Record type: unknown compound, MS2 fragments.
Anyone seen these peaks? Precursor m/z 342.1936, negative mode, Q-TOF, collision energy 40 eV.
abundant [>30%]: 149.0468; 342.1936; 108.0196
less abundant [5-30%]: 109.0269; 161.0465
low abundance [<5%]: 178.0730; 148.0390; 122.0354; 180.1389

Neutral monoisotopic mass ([M-H]-): 342.1936 + 1.0073 = 343.2009 Da
Within 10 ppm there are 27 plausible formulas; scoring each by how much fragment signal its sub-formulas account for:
C18H25N5O2 +0.1 ppm, 100%
C13H28F3N5S -2.5 ppm, 100%
C13H26ClN9 +2.6 ppm, 100%
C16H30N3O3P -4.7 ppm, 100%
C16H24F3N5 +7.3 ppm, 100%
Both C18H25N5O2 and C13H26ClN9 annotate the same product ions, yet the formula is C18H25N5O2 (+0.1 ppm, RDBE 9).
Main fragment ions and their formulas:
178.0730 C7H8N5O-, loss of C11H16O
161.0465 C7H5N4O-, loss of C11H19NO
149.0468 C6H5N4O-, loss of C12H19NO
Correct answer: O=C(NCCc1nnc2c(=O)[nH]ccn12)C1CCC2CCCCC2C1 with formula C18H25N5O2
